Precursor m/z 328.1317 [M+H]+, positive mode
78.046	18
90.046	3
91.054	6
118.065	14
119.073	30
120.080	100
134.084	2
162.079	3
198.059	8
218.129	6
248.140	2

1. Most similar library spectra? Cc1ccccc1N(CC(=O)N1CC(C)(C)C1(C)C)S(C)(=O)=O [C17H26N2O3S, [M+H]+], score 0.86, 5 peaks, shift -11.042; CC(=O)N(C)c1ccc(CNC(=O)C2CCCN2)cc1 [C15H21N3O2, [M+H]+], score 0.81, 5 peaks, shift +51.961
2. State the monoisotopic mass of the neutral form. 327.1253
3. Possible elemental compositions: C14H21N3O4S (-2.6 ppm), C20H16F3N (+2.9 ppm), C18H13N7 (+3.6 ppm), C22H17NO2 (-4.6 ppm); 26 CHNOPSFCl formulas within 5 ppm
4. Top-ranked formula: C14H21N3O4S
5. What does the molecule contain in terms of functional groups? aniline nitrogen, sulfonamide, urea, benzene ring
6. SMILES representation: CN(c1cccc(CNC(=O)NC2(C)COC2)c1)S(C)(=O)=O
7. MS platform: Orbitrap ID-X
8. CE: NCE 60%
